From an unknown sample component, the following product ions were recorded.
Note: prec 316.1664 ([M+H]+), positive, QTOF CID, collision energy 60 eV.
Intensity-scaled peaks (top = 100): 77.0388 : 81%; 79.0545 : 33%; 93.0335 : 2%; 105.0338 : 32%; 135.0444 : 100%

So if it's [M+H]+, the molecule itself is 316.1664 - 1.0073 = 315.1591 Da.
33 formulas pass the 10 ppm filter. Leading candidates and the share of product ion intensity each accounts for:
C10H21N9OS +0.5 ppm, 100%
C14H22FN3O4 -1.0 ppm, 100%
C15H26NO4P -2.6 ppm, 100%
C17H21N3O3 +2.6 ppm, 100%
Coverage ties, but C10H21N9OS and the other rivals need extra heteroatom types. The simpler C17H21N3O3 is right (+2.6 ppm; RDBE 9).
Annotated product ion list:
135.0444 C8H7O2+, loss of C9H15N3O
105.0338 C7H5O+, loss of C10H17N3O2
79.0545 C6H7+, loss of C11H15N3O3
77.0388 C6H5+, loss of C11H17N3O3; phenyl
Substructures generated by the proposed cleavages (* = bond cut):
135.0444 *Cc1cccc2c1OCO2
79.0545 *CC1CCC(*)C1
Answer: (1S,3R)-N-[(1,3-dioxaindan-4-yl)methyl]-3-[(5-methyl-1,3,4-oxadiazol-2-yl)methyl]cyclopentan-1-amine; C17H21N3O3; Cc1nnc(CC2CCC(NCc3cccc4c3OCO4)C2)o1
